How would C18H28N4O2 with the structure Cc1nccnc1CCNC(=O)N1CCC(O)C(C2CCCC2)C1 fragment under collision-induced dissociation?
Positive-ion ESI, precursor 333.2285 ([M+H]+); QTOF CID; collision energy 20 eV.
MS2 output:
121.0765 3; 152.1441 8; 164.0825 81; 170.1547 100
196.1339 3; 333.2292 35
